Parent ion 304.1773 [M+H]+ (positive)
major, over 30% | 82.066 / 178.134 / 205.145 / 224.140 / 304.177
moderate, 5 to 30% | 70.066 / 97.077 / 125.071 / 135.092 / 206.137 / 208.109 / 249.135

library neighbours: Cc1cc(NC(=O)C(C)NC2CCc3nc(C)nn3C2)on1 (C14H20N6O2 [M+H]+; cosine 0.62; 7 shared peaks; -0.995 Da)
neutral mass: 303.1695
formula: C15H21N5O2
fragments: 208.109 C10H14N3O2+; 205.145 C11H17N4+; 178.134 C10H16N3+; 135.092 C8H11N2+; 82.066 C5H8N+
smiles: Cc1cc(NC(=O)C(C)N2CC(n3nc(C)cc3C)C2)on1
instrument: Bruker timsTOF Pro 2
collision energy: 20 eV
ccs: 173.8
